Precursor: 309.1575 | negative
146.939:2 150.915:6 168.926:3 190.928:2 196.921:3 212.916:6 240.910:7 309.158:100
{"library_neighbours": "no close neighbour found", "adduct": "[M+Cl]-", "candidate_formulas": "C14H27FN2S (+0.7 ppm), C13H26N2O4 (-4.2 ppm)", "formula": "C13H26N2O4", "instrument": "Orbitrap ID-X", "collision_energy": "stepped or merged NCE 15/20/60"}
